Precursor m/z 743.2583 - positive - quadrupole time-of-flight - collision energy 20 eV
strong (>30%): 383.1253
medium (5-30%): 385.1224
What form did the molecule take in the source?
[2M+Na]+
Molecule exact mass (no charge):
360.1353
State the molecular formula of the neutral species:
C18H21ClN4O2
